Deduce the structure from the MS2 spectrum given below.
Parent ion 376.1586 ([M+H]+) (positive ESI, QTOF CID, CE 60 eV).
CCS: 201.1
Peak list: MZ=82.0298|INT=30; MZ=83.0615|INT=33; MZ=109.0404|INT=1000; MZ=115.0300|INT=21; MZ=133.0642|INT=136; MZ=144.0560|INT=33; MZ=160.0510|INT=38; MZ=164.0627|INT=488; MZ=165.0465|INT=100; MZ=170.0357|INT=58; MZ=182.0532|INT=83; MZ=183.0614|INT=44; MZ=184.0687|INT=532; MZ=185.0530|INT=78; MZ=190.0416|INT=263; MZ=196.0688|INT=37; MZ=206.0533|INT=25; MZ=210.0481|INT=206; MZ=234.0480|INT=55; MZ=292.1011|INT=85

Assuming [M+H]+, subtracting the adduct gives 376.1586 - 1.0073 = 375.1513 Da for the neutral.
83 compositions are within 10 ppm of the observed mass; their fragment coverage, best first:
C19H23FN3O2P +0.4 ppm, 100%
C18H19F2N5O2 +1.7 ppm, 100%
C18H22FN5OS -4.2 ppm, 100%
Tie-break: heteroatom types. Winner C18H19F2N5O2 (+1.7 ppm, RDBE 11); runner-up C19H23FN3O2P needs more element kinds.
Annotated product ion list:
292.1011 C13H12F2N5O+, loss of C5H8O
210.0481 C9H6F2N3O+, loss of C9H14N2O
190.0416 C9H5FN3O+, loss of C9H15FN2O
184.0687 C8H8F2N3+, loss of C10H12N2O2
182.0532 C8H6F2N3+, loss of C10H14N2O2
160.0510 C8H6N3O+, loss of C10H14F2N2O
144.0560 C8H6N3+, loss of C10H14F2N2O2
Pieces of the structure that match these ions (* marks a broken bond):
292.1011 *n1ncc(C(=O)Nc2ccc3[nH]c(C(F)F)nc3c2)c1C
210.0481 *C(=O)Nc1ccc2[nH]c(C(F)F)nc2c1
184.0687 *Nc1ccc2[nH]c(C(F)F)nc2c1
182.0532 *Nc1ccc2[nH]c(C(F)F)nc2c1
The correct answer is N-[2-(difluoromethyl)-1H-1,3-benzodiazol-5-yl]-5-methyl-1-(oxan-4-yl)-1H-pyrazole-4-carboxamide, C18H19F2N5O2, SMILES Cc1c(C(=O)Nc2ccc3[nH]c(C(F)F)nc3c2)cnn1C1CCOCC1.
